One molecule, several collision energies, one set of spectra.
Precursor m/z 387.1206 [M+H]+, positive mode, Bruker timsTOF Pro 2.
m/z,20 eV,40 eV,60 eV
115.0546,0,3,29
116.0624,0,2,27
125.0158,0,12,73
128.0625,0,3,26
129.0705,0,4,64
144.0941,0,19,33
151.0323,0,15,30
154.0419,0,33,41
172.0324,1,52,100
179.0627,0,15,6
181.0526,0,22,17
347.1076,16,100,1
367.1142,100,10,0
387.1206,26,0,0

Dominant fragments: 367.1142 C17H18ClF2N4O+, 347.1076 C17H17ClFN4O+, 181.0526 C9H10ClN2+, 179.0627 C11H12Cl+, 125.0158 C7H6Cl+, 115.0546 C9H7+
Chemical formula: C17H18ClF3N4O
2D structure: Cn1cc(NC(=O)N2CCC(c3cccc(Cl)c3)CC2)c(C(F)(F)F)n1
Name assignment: 4-(3-chlorophenyl)-N-[1-methyl-3-(trifluoromethyl)-1H-pyrazol-4-yl]piperidine-1-carboxamide
